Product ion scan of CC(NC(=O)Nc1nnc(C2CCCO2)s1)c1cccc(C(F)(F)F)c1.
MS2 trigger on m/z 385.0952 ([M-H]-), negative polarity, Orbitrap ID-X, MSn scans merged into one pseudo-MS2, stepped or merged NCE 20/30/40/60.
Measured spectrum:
40.0065(4) = CN2-, 41.0144(25) = CHN2-, 45.9755(3), 57.9755(100),
72.9864(49), 170.0392(100) = C6H8N3OS-, 385.0951(14) = C16H16F3N4O2S-
